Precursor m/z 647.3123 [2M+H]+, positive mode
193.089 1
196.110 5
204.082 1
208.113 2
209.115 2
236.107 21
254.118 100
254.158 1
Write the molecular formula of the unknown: C20H21NO3. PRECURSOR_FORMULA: C40H43N2O6+. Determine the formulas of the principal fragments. 254.118 C16H16NO2+; 236.107 C16H14NO+. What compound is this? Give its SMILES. CC(C)C(=O)OCC(=O)N1c2ccccc2CCc2ccccc21. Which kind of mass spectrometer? Bruker timsTOF Pro 2. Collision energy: 60 eV. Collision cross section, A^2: 247.2.
